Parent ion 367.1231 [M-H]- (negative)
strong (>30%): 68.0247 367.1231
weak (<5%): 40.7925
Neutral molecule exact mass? 368.1307. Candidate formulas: C10H24Cl2F2N6O2 (-0.6 ppm), C19H20N4O2S (-0.9 ppm), C11H24N6O4S2 (+0.9 ppm), C19H26ClO3P (-1.2 ppm); 51 CHNOPSFCl formulas within 5 ppm. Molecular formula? C19H20N4O2S. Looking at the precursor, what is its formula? C19H19N4O2S-. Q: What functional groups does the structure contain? aniline nitrogen; sulfonamide; benzene ring. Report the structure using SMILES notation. c1(NS(=O)(=O)c2ccc3c(c2)CCCC3)ccc(Cn2cncn2)cc1. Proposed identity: N-{4-[(1H-1,2,4-TRIAZOL-1-YL)METHYL]PHENYL}-5,6,7,8-TETRAHYDRONAPHTHALENE-2-SULFONAMIDE. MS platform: Orbitrap ID-X. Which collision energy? NCE 20.
